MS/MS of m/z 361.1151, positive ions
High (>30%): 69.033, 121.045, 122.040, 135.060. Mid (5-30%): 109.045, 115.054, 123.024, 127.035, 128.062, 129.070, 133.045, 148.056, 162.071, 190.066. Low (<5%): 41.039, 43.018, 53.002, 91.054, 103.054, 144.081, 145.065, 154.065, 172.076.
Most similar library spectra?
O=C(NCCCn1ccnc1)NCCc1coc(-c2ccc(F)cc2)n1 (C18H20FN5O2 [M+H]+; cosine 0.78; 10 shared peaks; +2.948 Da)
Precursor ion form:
[M+H]+
Possible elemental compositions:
C17H26ClO2PS (-0.4 ppm), C19H15F3N2O2 (-2.1 ppm), C19H21ClN2OS (+4.2 ppm); 55 CHNOPSFCl formulas within 5 ppm
Which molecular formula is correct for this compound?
C19H15F3N2O2
Which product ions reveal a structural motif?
109.045 = fluorobenzyl
Can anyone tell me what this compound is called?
2,2-difluoro-N-{2-[2-(4-fluorophenyl)-1,3-oxazol-4-yl]ethyl}-2-phenylacetamide
Top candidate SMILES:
O=C(NCCc1coc(-c2ccc(F)cc2)n1)C(F)(F)c1ccccc1
Instrument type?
Orbitrap ID-X
Energy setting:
NCE 60%
